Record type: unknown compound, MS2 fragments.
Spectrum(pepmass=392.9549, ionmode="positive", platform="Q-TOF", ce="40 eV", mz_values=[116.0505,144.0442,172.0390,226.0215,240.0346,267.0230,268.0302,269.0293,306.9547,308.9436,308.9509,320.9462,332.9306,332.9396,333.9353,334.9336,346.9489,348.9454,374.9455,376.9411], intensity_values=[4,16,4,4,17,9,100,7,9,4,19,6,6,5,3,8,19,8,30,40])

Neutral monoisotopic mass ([M+H]+): 392.9549 - 1.0073 = 391.9476 Da
Allowing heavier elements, C15H9BrN2O4S fits at +2.5 ppm (RDBE 12).
Going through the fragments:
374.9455 C15H8BrN2O3S+, loss of water (H2O)
346.9489 C14H8BrN2O2S+, loss of formic acid (or H2O + CO) (CH2O2)
268.0302 C14H8N2O2S+, loss of CH2BrO2
267.0230 C14H7N2O2S+, loss of CH3BrO2
Likely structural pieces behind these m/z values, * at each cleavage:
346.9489 *c1cc(C=Cc2nc3sc(Br)cc3c(=O)[nH]2)ccc1O
268.0302 *c1cc2c(=O)[nH]c(C=Cc3ccc(O)c(*)c3)nc2s1
267.0230 *c1cc2c(=O)[nH]c(C=Cc3ccc(O)c(*)c3)nc2s1
Verdict: 5-(2-{6-bromo-4-oxo-3H,4H-thieno[2,3-d]pyrimidin-2-yl}ethenyl)-2-hydroxybenzoic acid, formula C15H9BrN2O4S, SMILES O=C(O)c1cc(C=Cc2nc3sc(Br)cc3c(=O)[nH]2)ccc1O.
